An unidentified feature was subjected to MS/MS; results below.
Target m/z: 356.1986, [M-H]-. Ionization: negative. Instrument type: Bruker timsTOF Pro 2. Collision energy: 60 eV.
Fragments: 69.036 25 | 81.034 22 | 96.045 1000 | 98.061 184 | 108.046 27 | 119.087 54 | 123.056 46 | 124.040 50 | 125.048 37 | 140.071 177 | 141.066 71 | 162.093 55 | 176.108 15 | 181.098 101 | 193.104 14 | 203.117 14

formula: C20H27N3O3
smiles: CCCc1ccc(C(=O)N2CCC(NC(=O)C3CCCC(=O)N3)C2)cc1
